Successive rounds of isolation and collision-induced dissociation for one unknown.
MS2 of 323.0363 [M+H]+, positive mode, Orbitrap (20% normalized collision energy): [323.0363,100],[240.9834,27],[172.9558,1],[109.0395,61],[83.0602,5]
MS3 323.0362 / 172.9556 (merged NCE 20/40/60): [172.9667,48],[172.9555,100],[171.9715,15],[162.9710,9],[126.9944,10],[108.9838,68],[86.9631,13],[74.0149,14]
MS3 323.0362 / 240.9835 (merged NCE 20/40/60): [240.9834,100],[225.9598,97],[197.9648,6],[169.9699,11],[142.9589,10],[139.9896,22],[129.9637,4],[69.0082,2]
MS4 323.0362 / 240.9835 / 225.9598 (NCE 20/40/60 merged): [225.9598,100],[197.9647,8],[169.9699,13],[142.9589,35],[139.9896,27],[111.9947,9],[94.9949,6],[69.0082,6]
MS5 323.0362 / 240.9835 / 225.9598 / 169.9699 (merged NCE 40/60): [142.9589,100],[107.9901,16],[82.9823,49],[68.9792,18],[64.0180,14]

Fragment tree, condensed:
C13H12ClN4O2S+, minus C4H6N2 gives C9H6ClN2O2S+, minus CH3 gives C8H3ClN2O2S+, minus C2O2 gives C6H3ClN2S+
formula: C13H11ClN4O2S
smiles: COc1ccc(Cl)c2sc(NC(=O)c3ccnn3C)nc12
